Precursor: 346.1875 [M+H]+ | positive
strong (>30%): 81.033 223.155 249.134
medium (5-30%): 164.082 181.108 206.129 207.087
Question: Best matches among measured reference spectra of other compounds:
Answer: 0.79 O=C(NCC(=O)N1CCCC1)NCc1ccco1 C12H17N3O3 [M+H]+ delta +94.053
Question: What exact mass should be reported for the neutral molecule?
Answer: 345.1801
Question: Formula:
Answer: C17H23N5O3
Question: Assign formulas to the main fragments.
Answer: 249.134 C12H17N4O2+, 223.155 C11H19N4O+, 207.087 C9H11N4O2+, 206.129 C11H16N3O+, 81.033 C5H5O+
Question: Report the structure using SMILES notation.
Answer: C1(NC(=O)NCc2ccco2)CCN(c2nccnc2OCCC)C1
Question: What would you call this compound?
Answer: 1-[(FURAN-2-YL)METHYL]-3-[1-(3-PROPOXYPYRAZIN-2-YL)PYRROLIDIN-3-YL]UREA
Question: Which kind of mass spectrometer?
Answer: Orbitrap ID-X
Question: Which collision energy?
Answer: NCE 30
